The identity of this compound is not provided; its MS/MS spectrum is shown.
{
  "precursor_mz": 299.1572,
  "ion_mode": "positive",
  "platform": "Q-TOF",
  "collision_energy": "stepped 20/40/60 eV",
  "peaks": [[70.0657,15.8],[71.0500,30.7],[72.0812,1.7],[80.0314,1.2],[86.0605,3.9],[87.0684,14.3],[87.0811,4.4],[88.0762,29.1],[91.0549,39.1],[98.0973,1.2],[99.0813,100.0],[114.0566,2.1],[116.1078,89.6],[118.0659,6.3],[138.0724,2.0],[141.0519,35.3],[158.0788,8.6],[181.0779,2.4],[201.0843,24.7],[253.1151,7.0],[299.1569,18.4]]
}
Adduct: [M+H]+
Formula: C15H20F2N2O2
Smiles: CCOC1(C)CC1NC(=O)NC(c1ccccc1)C(F)F
